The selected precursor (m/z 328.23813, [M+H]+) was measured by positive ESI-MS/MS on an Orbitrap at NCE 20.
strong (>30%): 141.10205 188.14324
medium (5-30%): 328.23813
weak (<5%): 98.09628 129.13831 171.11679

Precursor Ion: C20H30N3O+
Formula: C20H29N3O
Smiles: N1(C(=O)NC2CCCN(C)C2)C2CCC1CC(c1ccccc1)C2
